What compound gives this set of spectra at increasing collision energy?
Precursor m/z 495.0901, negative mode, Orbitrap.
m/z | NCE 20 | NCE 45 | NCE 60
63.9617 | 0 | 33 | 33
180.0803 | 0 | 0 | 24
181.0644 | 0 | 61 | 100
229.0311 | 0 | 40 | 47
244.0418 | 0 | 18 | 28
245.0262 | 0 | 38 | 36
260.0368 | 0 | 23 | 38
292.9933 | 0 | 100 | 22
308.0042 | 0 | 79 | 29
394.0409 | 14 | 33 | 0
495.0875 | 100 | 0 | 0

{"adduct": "[M-H]-", "fragments": "394.0409 C17H16NO6S2-, 308.0042 C13H10NO4S2-, 292.9933 C13H9O4S2-", "formula": "C21H24N2O8S2", "smiles": "C1c2cc(S(=O)(=O)NC(CC)C(=O)O)ccc2-c2ccc(S(=O)(=O)NC(CC)C(=O)O)cc21"}
